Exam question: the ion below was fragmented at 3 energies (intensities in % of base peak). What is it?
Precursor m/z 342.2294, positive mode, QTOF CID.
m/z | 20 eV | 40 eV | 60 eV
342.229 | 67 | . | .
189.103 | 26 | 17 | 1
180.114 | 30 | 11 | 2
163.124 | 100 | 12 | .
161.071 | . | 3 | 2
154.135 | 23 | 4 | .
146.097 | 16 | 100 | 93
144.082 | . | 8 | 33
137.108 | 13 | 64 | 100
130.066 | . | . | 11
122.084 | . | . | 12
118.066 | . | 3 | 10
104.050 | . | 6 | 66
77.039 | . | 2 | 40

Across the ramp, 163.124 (C10H15N2+) is the base peak at the low end and 137.108 (C8H13N2+) at the high end.
adduct: [M+H]+
fragments: 189.103 C11H13N2O+, 180.114 C9H14N3O+, 163.124 C10H15N2+, 154.135 C8H16N3+, 146.097 C10H12N+, 144.082 C10H10N+, 137.108 C8H13N2+, 130.066 C9H8N+
formula: C19H27N5O
smiles: Cc1nn(C)c(C)c1CCNC(=O)NC1CCN(c2ccccc2)C1
